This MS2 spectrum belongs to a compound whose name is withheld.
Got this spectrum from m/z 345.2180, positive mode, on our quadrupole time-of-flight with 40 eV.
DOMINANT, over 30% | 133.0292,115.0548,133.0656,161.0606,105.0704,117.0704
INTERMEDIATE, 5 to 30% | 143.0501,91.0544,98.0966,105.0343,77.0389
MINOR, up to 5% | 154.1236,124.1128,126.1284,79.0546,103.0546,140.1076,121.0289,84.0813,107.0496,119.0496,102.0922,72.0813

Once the [M+H]+ adduct is accounted for, M = 345.2180 - 1.0073 = 344.2107 Da.
Only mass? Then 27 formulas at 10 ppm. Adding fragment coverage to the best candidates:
C13H28N8OS +0.1 ppm, 46%
C20H28N2O3 +2.1 ppm, 98%
C15H29ClN6O +4.6 ppm, 53%
C25H28O -9.6 ppm, 61%
C16H24N8O +9.9 ppm, 65%
Checked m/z 133.0292 again - fits C8H5O2+ under C20H28N2O3, nothing fits under C16H24N8O.
Preferred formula C20H28N2O3 -- +2.1 ppm, RDBE 8, strongest fragment support.
Assigned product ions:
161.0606 C10H9O2+, loss of C10H20N2O
133.0656 C9H9O+, loss of C11H20N2O2
133.0292 C8H5O2+, loss of C12H24N2O
115.0548 C9H7+, loss of C11H22N2O3
105.0704 C8H9+, loss of C12H20N2O3
Putative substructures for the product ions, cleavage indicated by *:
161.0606 *C(=O)c1ccccc1OC1CC1
133.0656 *c1ccccc1OC1CC1
The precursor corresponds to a C20H28N2O3 species with structure CC1CN(C2CCN(C(=O)c3ccccc3OC3CC3)CC2)CCO1.
Configuration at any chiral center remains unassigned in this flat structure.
